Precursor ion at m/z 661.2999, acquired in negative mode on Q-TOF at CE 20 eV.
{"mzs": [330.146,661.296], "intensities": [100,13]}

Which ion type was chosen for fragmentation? [2M-H]-. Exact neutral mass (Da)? 331.1532. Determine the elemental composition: C17H21N3O4. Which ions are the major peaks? 330.146 C17H20N3O4-.
